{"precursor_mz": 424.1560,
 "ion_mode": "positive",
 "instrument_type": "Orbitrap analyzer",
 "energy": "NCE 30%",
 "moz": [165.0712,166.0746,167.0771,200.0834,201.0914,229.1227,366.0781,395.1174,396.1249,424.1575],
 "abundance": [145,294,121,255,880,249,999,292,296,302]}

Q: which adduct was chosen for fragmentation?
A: [M+H]+
Q: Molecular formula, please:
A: C24H22FNO5
Q: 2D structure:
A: c1ccc2c(OCC)c3c(c(OCC)c2c1)CN(c1ccc(CC(=O)O)c(F)c1)C3=O
